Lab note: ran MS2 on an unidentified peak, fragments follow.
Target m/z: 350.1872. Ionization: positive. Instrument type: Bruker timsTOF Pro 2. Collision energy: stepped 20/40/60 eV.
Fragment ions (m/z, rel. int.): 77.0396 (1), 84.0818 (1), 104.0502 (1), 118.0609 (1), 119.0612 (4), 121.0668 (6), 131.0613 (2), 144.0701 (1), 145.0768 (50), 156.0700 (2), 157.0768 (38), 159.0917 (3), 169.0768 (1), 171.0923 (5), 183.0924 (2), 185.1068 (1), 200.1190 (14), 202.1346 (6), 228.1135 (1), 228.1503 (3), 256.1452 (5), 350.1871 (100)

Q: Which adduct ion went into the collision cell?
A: [M+H]+
Q: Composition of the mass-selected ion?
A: C21H24N3O2+
Q: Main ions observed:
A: 202.1346 C12H16N3+, 200.1190 C12H14N3+, 157.0768 C10H9N2+, 145.0768 C9H9N2+, 121.0668 C8H9O+
Q: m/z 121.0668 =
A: C8H9O+
Q: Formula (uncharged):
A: C21H23N3O2
Q: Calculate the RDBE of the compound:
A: 12
Q: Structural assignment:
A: CC(Oc1ccccc1)C(=O)N1CCC(c2c[nH]c3ncccc23)CC1
